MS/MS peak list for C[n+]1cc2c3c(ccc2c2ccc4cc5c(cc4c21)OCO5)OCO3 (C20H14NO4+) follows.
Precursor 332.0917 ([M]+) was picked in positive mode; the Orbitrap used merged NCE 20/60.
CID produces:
+++ [30-100%]: 332.0922 [C20H14NO4+] / 274.0870 [C18H12NO2+]
++ [5-30%]: 246.0918 [C17H12NO+] / 218.0969 / 244.0762 [C17H10NO+] / 317.0690 [C19H11NO4+] / 216.0813 / 304.0975 [C19H14NO3+]
